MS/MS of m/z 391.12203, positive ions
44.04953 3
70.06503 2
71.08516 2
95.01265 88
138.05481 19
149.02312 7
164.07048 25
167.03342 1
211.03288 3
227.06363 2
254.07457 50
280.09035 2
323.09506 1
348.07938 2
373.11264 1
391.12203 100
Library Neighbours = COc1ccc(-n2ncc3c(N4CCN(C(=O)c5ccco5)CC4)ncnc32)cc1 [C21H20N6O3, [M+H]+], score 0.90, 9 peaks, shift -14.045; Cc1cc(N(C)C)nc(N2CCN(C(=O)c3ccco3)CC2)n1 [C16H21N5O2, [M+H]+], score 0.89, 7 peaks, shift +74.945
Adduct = [M+H]+
Candidate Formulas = C21H18N4O2S (-0.8 ppm), C17H21ClF2N2O4 (-2.7 ppm), C10H20F6N4O3S (-3.3 ppm), C15H23ClN4O4S (+4.9 ppm); 78 CHNOPSFCl formulas within 5 ppm
Formula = C21H18N4O2S
Groups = amide, benzene ring, piperazine, furan, thiophene, pyrimidine
Smiles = O=C(c1ccco1)N1CCN(c2ncnc3scc(-c4ccccc4)c23)CC1
Instrument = Orbitrap ID-X
Collision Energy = NCE 20/45/60 merged
